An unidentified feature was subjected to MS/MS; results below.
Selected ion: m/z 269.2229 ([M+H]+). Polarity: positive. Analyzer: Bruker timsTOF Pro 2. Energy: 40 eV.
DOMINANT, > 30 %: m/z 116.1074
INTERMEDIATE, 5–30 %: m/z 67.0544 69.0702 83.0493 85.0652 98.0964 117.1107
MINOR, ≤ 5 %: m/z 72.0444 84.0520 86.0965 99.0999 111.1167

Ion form [M+H]+; neutral M computed as 269.2229 - 1.0073 = 268.2156.
Formula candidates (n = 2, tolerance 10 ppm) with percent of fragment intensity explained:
C15H28N2O2 +2.0 ppm, 94%
C8H25FN8O +7.8 ppm, 54%
Looks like C15H28N2O2 is the answer: fragments fit, +2.0 ppm, RDBE 3.
The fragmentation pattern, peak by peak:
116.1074 C6H14NO+, loss of C9H15NO
98.0964 C6H12N+, loss of C9H17NO2
85.0652 C5H9O+, loss of C10H20N2O
83.0493 C5H7O+, loss of C10H22N2O
69.0702 C5H9+, loss of C10H20N2O2
67.0544 C5H7+, loss of C10H22N2O2
The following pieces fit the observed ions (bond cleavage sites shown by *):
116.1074 *N(C)CC1CCOC1
98.0964 *NCC1(*)CCCC1
85.0652 *CC1CCOC1
83.0493 *CC1CCOC1
It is 3-[(1-ethylcyclopentyl)methyl]-1-methyl-1-[(oxolan-3-yl)methyl]urea, C15H28N2O2; SMILES string CCC1(CNC(=O)N(C)CC2CCOC2)CCCC1.
